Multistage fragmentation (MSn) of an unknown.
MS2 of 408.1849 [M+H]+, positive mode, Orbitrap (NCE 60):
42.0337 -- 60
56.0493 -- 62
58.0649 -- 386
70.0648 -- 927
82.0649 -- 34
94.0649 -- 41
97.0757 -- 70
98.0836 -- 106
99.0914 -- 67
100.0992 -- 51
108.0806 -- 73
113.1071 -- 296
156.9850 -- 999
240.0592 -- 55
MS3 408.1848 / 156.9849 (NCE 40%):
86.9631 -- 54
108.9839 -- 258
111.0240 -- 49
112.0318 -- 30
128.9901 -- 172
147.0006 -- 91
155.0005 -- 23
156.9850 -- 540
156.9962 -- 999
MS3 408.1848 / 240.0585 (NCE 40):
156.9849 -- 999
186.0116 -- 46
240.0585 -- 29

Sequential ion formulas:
C21H28ClFN3O2+, minus C14H25N3O gives C7H3ClFO+
C21H28ClFN3O2+, minus C9H16N2O gives C12H12ClFNO+
Question: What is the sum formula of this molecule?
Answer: C21H27ClFN3O2
Question: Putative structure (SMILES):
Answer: CN1CCN(CC#CCOC2CCN(C(=O)c3c(F)cccc3Cl)CC2)CC1
Question: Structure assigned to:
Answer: 1-(4-{[1-(2-chloro-6-fluorobenzoyl)piperidin-4-yl]oxy}but-2-yn-1-yl)-4-methylpiperazine
